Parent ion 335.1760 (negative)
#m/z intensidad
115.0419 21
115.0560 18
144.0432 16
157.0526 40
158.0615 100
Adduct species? [M-H]-. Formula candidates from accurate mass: C21H24N2O2 (-1.5 ppm), C14H21FN8O (+3.1 ppm), C15H30Cl2N4 (-4.4 ppm); 29 CHNOPSFCl formulas within 10 ppm. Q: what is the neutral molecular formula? C21H24N2O2. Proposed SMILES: CCC(c1cccc(OC)c1)N(C)Cc1cc2ccccc2c(=O)[nH]1. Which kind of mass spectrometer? Bruker timsTOF Pro 2. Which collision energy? 60 eV. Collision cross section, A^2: 181.9.
